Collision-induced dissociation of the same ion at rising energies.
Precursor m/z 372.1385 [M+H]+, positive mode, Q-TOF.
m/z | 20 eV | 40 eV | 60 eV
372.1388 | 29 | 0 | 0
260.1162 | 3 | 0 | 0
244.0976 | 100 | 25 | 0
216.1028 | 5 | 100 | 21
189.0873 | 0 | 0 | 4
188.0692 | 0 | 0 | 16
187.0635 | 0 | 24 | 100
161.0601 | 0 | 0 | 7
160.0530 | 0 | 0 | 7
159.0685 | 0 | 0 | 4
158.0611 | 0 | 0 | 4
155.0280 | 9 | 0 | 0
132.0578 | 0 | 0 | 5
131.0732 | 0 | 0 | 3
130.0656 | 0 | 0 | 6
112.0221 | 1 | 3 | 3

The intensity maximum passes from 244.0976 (C14H14NO3+) at low energy to 187.0635 (C11H9NO2+) at high energy.
Question: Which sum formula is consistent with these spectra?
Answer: C19H21N3O3S
Question: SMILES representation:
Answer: CCOc1cc2c(c3[nH]c(C(=O)NCc4nc(C)cs4)cc13)OC(C)C2
Question: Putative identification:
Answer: 5-ethoxy-2-methyl-N-[(4-methyl-1,3-thiazol-2-yl)methyl]-2H,3H,8H-furo[3,2-g]indole-7-carboxamide
